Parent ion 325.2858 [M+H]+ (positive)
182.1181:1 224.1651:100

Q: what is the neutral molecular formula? C19H36N2O2
Which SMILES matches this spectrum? CCCN(CCC)CCCC(=O)N1CCC2(CCOCC2)CC1
MS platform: Bruker timsTOF Pro 2
Collision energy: 40 eV
Collision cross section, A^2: 187.9
